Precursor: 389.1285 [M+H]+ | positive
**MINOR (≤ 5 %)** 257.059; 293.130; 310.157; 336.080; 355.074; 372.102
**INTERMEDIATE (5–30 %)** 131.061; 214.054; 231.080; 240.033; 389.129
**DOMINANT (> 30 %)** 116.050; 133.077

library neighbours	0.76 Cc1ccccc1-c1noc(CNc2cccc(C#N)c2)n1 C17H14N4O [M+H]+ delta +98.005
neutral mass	388.1205
formula	C18H20N4O4S
rdbe	11
groups	methoxy, nitrile, sulfonamide, urea, benzene ring
smiles	COc1ccc(CCNC(=O)NCc2ccc(C#N)cc2)cc1S(N)(=O)=O
instrument	Bruker timsTOF Pro 2
collision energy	20 eV
ccs	184.6
